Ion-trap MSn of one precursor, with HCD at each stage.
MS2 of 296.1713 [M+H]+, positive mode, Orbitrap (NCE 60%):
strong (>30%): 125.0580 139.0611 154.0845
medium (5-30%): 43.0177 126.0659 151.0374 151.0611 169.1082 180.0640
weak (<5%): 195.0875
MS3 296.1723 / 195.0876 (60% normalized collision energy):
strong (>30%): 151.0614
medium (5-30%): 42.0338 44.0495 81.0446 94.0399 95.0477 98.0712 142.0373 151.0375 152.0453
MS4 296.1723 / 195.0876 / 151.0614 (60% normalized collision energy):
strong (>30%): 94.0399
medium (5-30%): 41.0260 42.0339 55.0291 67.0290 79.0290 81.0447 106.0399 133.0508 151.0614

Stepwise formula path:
C13H22N5O3+, minus C5H11NO gives C8H11N4O2+, minus C2H4O gives C6H7N4O+
What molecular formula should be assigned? C13H21N5O3
What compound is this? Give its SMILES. O1CCC(C)(NC(=O)Nc2c(OC)ncnc2N(C)C)C1
